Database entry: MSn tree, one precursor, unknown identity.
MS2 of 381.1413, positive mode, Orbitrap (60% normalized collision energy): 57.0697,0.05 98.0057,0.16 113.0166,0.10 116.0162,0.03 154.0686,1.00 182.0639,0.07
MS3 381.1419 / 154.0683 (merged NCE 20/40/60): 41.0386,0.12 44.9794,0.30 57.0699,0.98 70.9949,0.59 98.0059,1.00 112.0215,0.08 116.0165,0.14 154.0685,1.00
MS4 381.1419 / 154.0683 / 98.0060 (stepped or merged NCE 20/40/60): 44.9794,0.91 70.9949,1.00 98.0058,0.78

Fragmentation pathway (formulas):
C17H25N4O2S2+, minus C9H13N3O2S gives C8H12NS+, minus C4H8 gives C4H4NS+
1. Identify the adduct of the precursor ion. [M+H]+
2. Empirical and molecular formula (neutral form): C17H24N4O2S2
3. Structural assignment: CC(C)(C)c1nc(CC(=O)Nc2nc(CN3CCOCC3)cs2)cs1
